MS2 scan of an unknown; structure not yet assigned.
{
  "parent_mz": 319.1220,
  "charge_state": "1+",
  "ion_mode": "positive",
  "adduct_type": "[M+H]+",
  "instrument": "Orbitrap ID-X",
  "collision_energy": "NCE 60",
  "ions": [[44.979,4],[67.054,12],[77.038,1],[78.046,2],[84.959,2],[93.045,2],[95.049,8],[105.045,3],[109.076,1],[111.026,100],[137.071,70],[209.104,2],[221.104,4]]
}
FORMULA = C15H18N4O2S
SMILES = O=C(NCCc1cccs1)c1cc(N2CCOCC2)ncn1
